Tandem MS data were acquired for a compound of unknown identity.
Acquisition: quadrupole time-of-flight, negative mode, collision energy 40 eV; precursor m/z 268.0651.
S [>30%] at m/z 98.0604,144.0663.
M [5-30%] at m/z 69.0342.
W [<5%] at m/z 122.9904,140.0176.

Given [M-H]-, one obtains M = 268.0651 + 1.0073 = 269.0724 Da.
Elemental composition C12H15NO4S (+0.7 ppm, RDBE 6), picked from 25 formulas within 10 ppm.
Interpreting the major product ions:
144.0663 C6H10NO3-, loss of C6H4OS
98.0604 C5H8NO-, loss of C7H6O3S
69.0342 C4H5O-, loss of C8H9NO3S
Substructures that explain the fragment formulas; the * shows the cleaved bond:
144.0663 *N1CCC(O)(C(=O)O)CC1
98.0604 *N1CCC(*)(O)CC1
We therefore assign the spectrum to O=C(Cc1ccsc1)N1CCC(O)(C(=O)O)CC1, a compound of formula C12H15NO4S.
